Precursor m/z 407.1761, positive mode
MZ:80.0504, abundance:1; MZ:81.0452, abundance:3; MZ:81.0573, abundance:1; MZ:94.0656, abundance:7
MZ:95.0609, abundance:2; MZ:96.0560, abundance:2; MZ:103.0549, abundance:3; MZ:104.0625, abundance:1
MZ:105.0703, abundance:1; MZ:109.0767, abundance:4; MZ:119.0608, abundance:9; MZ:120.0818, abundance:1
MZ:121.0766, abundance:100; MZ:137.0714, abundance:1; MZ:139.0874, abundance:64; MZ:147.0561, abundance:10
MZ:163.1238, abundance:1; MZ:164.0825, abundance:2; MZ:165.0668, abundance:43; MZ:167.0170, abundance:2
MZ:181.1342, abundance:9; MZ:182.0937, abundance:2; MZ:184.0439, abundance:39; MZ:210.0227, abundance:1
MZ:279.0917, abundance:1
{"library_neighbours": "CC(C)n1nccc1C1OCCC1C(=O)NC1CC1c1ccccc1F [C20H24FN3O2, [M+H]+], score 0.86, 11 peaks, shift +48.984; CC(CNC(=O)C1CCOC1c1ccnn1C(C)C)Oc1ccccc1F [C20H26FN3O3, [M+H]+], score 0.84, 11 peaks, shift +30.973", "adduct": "[M+H]+", "neutral_mass": "406.1675", "formula": "C19H26N4O4S", "smiles": "CC(NC(=O)C1CCOC1c1ccnn1C(C)C)c1cccc(S(N)(=O)=O)c1", "name": "(2S,3S)-2-[1-(propan-2-yl)-1H-pyrazol-5-yl]-N-[1-(3-sulfamoylphenyl)ethyl]oxolane-3-carboxamide", "instrument": "Bruker timsTOF Pro 2", "collision_energy": "40 eV", "ccs": "184.1"}
